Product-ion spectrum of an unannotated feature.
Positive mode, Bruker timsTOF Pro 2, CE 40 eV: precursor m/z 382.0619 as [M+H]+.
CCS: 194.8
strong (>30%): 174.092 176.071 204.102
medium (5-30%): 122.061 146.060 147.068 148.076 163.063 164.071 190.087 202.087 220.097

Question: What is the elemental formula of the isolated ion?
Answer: C18H18Cl2NO4+
Question: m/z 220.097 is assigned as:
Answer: C12H14NO3+
Question: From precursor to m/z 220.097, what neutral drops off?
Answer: C6H4Cl2O
Question: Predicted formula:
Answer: C18H17Cl2NO4
Question: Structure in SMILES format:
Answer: O=C1CCc2ccc(OCC(O)COc3c(Cl)cccc3Cl)cc2N1
Question: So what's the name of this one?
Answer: 7-[3-(2,6-dichlorophenoxy)-2-hydroxypropoxy]-1,2,3,4-tetrahydroquinolin-2-one
